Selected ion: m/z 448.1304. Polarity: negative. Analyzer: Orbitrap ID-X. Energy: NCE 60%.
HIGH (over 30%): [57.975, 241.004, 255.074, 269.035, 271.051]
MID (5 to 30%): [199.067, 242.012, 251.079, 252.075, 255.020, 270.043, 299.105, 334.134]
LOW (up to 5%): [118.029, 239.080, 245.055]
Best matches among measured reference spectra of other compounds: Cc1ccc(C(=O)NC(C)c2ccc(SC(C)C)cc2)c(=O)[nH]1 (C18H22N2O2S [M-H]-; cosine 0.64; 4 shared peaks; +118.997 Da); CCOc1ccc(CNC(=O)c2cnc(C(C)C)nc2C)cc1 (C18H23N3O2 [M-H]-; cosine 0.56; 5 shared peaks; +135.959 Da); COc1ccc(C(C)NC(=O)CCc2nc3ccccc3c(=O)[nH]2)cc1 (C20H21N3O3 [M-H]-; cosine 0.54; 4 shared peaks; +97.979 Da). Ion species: [M-H]-. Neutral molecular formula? C22H22F3N3O2S. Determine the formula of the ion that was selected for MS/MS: C22H21F3N3O2S-. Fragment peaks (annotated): 245.055 C13H10FN2S-, 241.004 C10H4F3N2S-, 239.080 C12H10F3N2-, 199.067 C12H8FN2-, 118.029 C7H4NO-, 57.975 CNS-. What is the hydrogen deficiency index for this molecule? 12. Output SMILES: COc1ccc(CNC(=O)CSc2nc3c(c(C(F)(F)F)c2C#N)CCCCC3)cc1.
